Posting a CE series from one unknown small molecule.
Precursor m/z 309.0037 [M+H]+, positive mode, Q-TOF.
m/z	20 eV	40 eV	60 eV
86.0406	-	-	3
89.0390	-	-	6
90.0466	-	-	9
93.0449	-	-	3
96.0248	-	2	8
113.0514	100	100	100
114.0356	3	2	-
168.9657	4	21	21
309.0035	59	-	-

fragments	113.0514 C5H6FN2+
formula	C13H10BrFN2O
smiles	O=C(Cc1ccccc1Br)Nc1ccncc1F
